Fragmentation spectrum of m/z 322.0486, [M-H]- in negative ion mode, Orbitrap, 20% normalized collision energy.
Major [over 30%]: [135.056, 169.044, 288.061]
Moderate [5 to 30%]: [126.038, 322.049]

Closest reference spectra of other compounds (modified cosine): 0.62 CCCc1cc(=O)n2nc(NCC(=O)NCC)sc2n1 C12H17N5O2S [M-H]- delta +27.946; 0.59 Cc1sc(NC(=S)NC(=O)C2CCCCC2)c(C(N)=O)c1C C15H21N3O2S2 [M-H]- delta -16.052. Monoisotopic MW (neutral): 323.0562. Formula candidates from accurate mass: C14H14FN3OS2 (-1.1 ppm), C16H9F4NO2 (-3.3 ppm), C10H17ClF3NO3S (-3.4 ppm); 39 CHNOPSFCl formulas within 5 ppm. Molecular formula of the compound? C14H14FN3OS2. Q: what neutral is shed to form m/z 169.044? C7H4FNS. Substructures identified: amide, aniline nitrogen, benzene ring, thiophene, aryl fluoride. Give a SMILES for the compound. Cc1sc(NC(=S)Nc2ccc(F)cc2)c(C(N)=O)c1C.
